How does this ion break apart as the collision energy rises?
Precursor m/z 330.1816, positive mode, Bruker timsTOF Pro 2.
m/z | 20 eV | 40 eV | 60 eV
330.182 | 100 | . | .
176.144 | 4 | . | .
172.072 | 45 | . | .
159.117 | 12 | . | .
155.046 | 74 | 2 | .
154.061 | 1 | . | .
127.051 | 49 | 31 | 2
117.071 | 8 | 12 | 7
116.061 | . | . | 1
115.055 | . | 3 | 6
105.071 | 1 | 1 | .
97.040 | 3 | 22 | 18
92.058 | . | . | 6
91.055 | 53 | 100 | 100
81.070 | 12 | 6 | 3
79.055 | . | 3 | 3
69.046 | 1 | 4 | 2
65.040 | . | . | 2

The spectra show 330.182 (C18H24N3O3+) as the strongest signal at low energy, with 91.055 (C7H7+) taking its place at high energy.
Adduct	[M+H]+
Fragments	172.072 C6H10N3O3+; 159.117 C12H15+; 155.046 C6H7N2O3+; 127.051 C5H7N2O2+; 117.071 C9H9+; 97.040 C4H5N2O+; 91.055 C7H7+; 81.070 C6H9+
Formula	C18H23N3O3
Smiles	c1cccc(CC2(CNC(=O)COCc3nc(C)no3)CCC2)c1
